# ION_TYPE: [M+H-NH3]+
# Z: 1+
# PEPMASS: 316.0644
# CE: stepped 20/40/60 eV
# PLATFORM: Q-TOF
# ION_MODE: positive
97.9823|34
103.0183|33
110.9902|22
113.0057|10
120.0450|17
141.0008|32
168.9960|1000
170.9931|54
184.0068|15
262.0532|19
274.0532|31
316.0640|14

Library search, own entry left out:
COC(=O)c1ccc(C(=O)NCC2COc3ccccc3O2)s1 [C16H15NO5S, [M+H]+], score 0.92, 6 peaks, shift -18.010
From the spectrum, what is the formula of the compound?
C16H16N2O4S
Peak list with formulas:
274.0532 C14H12NO3S+, 168.9960 C7H5O3S+, 141.0008 C6H5O2S+, 103.0183 C7H3O+, 97.9823 C4H2OS+
What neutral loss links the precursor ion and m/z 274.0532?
C2H2O
Proposed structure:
c1cccc(N(CCC(N)=O)C(=O)c2ccc(C(=O)OC)s2)c1
Assigned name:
methyl 5-[(2-carbamoylethyl)(phenyl)carbamoyl]thiophene-2-carboxylate
